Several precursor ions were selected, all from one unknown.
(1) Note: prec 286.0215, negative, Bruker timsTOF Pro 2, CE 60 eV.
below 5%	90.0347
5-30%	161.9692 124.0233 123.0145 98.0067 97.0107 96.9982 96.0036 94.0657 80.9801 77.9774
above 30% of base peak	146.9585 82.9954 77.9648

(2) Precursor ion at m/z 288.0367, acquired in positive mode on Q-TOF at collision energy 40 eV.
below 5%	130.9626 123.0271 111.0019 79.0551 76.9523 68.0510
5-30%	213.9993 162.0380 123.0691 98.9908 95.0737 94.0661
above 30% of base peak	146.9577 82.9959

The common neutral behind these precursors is 287.0288 from 286.0215 as [M-H]-; 287.0294 from 288.0367 as [M+H]+.
Formula: C11H13NO4S2
Fragments: from the [M-H]- precursor, 161.9692 C4H4NO2S2-; 146.9585 C4H3O2S2-; 124.0233 C6H6NS-; 82.9954 C4H3S-; 77.9648 NO2S-
Smiles: O=C(O)C1CC2CCC1N2S(=O)(=O)c1ccsc1
Name: 7-(thiophene-3-sulfonyl)-7-azabicyclo[2.2.1]heptane-2-carboxylic acid
